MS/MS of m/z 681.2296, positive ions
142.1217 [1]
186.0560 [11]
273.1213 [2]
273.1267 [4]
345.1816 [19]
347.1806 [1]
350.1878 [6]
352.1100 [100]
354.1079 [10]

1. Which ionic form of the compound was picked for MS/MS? [2M+Na]+
2. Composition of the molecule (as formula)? C17H19N3O2S
3. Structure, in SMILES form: O=C(Nc1ccc(N2CCOCC2)cn1)c1sccc1C1CC1
4. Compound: 3-cyclopropyl-N-[5-(morpholin-4-yl)pyridin-2-yl]thiophene-2-carboxamide
5. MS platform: Bruker timsTOF Pro 2
6. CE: 20/40/60 eV combined
7. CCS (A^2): 264.9
